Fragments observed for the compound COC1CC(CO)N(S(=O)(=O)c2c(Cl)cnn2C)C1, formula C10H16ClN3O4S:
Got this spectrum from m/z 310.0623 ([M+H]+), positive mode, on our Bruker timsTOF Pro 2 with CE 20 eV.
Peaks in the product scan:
strong (>30%): 113.0843 [C6H11NO+] 117.0224 [C4H6ClN2+] 162.0229 [C5H8NO3S+] 178.9686 [C4H4ClN2O2S+] 260.0267 [C9H11ClN3O2S+] 292.0519 [C10H15ClN3O3S+] 310.0631 [C10H17ClN3O4S+]
medium (5-30%): 82.0656 [C5H8N+] 99.0689 [C5H9NO+] 194.0487 [C6H12NO4S+] 196.0647 [C6H14NO4S+] 228.0905
CCS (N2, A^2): 160.0
